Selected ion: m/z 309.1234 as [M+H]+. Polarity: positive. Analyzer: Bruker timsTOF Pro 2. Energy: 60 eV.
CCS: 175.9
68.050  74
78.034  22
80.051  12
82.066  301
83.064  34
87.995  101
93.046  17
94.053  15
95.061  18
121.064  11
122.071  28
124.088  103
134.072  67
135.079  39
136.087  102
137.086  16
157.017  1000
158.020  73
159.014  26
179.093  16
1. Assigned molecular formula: C13H17ClN6O
2. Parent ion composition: C13H18ClN6O+
3. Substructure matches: amide; pyrazole; aryl chloride
4. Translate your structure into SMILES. Cc1c(Cl)c(C(=O)NCc2nnc(C3CC3)n2C)nn1C
5. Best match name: 4-chloro-N-[(5-cyclopropyl-4-methyl-4H-1,2,4-triazol-3-yl)methyl]-1,5-dimethyl-1H-pyrazole-3-carboxamide
